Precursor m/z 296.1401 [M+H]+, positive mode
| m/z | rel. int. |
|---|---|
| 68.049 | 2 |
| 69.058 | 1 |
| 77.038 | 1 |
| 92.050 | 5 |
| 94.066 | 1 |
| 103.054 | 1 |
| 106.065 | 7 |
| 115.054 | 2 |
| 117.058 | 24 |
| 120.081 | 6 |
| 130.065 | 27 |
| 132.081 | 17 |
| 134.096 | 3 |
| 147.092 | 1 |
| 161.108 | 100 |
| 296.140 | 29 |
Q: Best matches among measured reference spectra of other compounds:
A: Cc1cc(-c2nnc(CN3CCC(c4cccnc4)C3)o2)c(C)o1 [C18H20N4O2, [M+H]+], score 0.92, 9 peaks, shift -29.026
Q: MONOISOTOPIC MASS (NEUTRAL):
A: 295.1321
Q: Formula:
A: C17H17N3O2
Q: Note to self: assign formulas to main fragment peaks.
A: 161.108 C10H13N2+, 134.096 C9H12N+, 132.081 C9H10N+, 130.065 C9H8N+, 120.081 C8H10N+, 117.058 C8H7N+, 106.065 C7H8N+, 92.050 C6H6N+
Q: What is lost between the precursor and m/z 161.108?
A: C7H5NO2
Q: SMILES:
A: c1cncc(C2CCN(Cc3cc(-c4ccco4)on3)C2)c1
Q: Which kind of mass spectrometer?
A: Bruker timsTOF Pro 2
Q: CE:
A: stepped 20/40/60 eV
Q: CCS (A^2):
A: 172.6
